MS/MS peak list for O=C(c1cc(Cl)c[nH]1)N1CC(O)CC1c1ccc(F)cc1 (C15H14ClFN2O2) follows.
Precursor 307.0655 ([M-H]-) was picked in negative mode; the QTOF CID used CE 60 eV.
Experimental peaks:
mzs = np.array([95.030, 98.989, 99.997, 124.991, 126.983, 127.992, 133.045, 134.041, 157.018, 160.056, 167.002])
intensities = np.array([2, 35, 100, 17, 5, 4, 3, 3, 3, 5, 2])
CCS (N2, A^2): 169.7
